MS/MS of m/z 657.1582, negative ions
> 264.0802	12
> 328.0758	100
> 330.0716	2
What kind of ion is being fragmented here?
[2M-H]-
Which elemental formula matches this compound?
C15H17ClFNO4
Functional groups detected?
carboxylic acid, amide, methoxy, benzene ring, pyrrolidine, aryl chloride
2D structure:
COc1ccc(Cl)cc1CC(=O)N1CCC(CF)(C(=O)O)C1
Instrument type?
Bruker timsTOF Pro 2
Energy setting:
20 eV
Collision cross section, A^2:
233.3
